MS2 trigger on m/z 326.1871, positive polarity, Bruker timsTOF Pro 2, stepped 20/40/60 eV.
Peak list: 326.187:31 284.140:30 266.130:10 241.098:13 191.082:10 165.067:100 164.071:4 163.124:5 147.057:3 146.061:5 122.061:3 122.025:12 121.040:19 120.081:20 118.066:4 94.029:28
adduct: [M+H]+
formula: C19H23N3O2
smiles: CC(C)Oc1cccnc1C(=O)N1CCN(c2ccccc2)CC1
